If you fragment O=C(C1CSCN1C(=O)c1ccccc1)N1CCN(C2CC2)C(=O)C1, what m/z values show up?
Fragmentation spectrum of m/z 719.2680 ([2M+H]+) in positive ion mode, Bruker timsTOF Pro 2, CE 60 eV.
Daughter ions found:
{105.034, 100} <C7H5O+>
{192.049, 33} <C10H10NOS+>
{220.043, 15} <C11H10NO2S+>
